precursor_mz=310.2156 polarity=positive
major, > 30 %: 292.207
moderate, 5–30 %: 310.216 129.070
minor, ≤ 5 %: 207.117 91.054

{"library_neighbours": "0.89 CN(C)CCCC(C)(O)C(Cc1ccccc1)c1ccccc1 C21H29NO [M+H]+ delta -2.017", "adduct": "[M+H]+", "candidate_formulas": "C21H27NO (-3.0 ppm), C13H29ClFN5 (-4.0 ppm), C14H32NO4P (+4.6 ppm); 8 CHNOPSFCl formulas within 5 ppm", "formula": "C21H27NO", "name": "Diphenidol", "smiles": "OC(CCCN1CCCCC1)(c1ccccc1)c1ccccc1", "instrument": "Orbitrap ID-X", "collision_energy": "20% (normalized)"}
